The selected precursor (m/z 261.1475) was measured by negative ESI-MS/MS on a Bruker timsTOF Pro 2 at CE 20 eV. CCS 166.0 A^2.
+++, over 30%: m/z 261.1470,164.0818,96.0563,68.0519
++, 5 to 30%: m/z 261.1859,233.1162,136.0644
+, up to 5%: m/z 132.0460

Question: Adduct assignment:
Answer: [M-H]-
Question: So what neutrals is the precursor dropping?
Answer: C2H4 (ethylene) to 233.1162
Question: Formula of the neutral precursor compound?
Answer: C12H18N6O
Question: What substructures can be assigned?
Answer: amide, pyrazole
Question: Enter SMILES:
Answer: c1nnn(CC)c1C(=O)NC(C)c1cn(C)nc1C
Question: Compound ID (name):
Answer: N-[1-(1,3-dimethyl-1H-pyrazol-4-yl)ethyl]-1-ethyl-1H-1,2,3-triazole-5-carboxamide
